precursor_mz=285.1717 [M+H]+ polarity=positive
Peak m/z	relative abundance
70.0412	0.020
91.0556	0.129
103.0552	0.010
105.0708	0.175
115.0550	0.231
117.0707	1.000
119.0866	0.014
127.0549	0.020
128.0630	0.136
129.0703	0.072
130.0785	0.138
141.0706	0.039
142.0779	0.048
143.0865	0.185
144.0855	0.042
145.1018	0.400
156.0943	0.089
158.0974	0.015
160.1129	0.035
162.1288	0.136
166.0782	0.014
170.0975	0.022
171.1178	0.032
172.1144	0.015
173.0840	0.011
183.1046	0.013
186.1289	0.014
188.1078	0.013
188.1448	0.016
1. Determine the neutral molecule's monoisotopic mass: 284.1637
2. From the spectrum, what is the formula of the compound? C16H20N4O
3. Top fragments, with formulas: 145.1018 C11H13+, 143.0865 C11H11+, 117.0707 C9H9+, 115.0550 C9H7+, 105.0708 C8H9+
4. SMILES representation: Cc1ccccc1C1(CNC(=O)C(C)n2cncn2)CC1
5. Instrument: Bruker timsTOF Pro 2
6. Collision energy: 40 eV
7. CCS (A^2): 167.6
